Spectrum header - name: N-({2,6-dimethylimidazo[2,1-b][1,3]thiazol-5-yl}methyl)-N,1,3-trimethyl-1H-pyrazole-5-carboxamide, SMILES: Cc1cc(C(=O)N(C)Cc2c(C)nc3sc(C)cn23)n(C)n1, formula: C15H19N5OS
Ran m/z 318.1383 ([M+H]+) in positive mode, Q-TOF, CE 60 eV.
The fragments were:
Tall: 123.056, 165.049 | Medium: 73.011, 106.065, 109.076, 124.022, 125.017, 136.088, 138.038, 139.033, 151.033, 153.049, 167.044 | Short: 98.006, 107.072, 132.068
